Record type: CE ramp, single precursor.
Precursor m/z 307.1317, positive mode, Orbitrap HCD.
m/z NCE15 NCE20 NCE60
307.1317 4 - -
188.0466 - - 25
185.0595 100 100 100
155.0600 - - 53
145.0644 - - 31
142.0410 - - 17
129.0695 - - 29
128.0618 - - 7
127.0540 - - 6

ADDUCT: [M+H]+
FRAGMENTS: 188.0466 C11H8O3+, 185.0595 C12H9O2+, 145.0644 C10H9O+, 142.0410 C10H6O+, 129.0695 C10H9+
FORMULA: C20H18O3
SMILES: COc1cc2ccccc2cc1C(=O)Oc1ccc(C)c(C)c1
